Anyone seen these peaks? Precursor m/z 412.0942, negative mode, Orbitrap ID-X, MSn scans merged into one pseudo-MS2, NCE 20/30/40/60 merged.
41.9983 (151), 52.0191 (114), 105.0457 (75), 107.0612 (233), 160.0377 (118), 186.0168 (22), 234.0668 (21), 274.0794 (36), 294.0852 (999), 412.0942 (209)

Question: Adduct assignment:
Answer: [M-H]-
Question: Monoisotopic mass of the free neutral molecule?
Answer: 413.1021
Question: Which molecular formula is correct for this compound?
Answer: C18H18F3N3O3S
Question: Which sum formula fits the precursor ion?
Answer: C18H17F3N3O3S-
Question: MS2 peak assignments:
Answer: 160.0377 C7H5F3N-; 107.0612 C6H7N2-; 41.9983 CNO-
Question: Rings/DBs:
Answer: 10
Question: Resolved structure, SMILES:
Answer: O=C(Nc1ccccc1C(F)(F)F)c1c2c(nn1C1CCS(=O)(=O)C1)CCC2
